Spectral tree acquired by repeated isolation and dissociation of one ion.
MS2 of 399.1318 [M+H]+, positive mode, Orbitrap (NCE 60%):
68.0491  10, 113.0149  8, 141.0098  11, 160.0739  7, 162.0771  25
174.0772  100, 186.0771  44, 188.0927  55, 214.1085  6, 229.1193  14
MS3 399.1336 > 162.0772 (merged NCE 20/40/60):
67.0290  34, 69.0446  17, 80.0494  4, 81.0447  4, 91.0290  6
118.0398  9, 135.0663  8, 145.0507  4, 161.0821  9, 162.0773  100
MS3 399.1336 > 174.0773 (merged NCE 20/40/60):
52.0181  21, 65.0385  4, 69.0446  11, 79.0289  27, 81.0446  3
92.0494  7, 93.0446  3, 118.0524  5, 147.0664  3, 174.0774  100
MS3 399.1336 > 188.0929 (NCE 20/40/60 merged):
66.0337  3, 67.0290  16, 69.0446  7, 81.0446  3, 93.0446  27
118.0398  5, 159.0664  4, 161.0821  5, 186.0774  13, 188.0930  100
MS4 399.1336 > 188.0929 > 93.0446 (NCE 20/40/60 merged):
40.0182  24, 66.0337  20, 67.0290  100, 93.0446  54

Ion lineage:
C19H20ClN6O2+ -(C12H12ClNO2)-> C7H8N5+
C19H20ClN6O2+ -(C11H12ClNO2)-> C8H8N5+
C19H20ClN6O2+ -(C10H10ClNO2)-> C9H10N5+ -(C4H5N3)-> C5H5N2+
Best-fit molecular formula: C19H19ClN6O2
Structure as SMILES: O=C(COc1ccc(Cl)cc1)N1CCN(c2cc(-n3cccn3)ncn2)CC1
